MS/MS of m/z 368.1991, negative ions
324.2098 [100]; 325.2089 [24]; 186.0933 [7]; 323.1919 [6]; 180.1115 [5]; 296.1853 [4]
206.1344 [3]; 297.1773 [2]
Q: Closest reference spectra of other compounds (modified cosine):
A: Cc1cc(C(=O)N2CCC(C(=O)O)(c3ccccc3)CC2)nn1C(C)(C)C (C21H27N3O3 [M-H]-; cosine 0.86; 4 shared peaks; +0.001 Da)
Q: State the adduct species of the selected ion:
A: [M-H]-
Q: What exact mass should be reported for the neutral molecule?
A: 369.2052
Q: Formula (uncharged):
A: C21H27N3O3
Q: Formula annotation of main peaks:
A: 324.2098 C20H26N3O-, 186.0933 C12H12NO-
Q: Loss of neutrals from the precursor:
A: CO2 (carbon dioxide) to 324.2098
Q: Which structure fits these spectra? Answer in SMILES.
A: CCn1cc(C(=O)N2CCC(C(=O)O)(c3ccccc3)CC2)c(C(C)C)n1
Q: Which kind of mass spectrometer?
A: Bruker timsTOF Pro 2
Q: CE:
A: 20 eV
Q: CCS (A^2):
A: 195.7
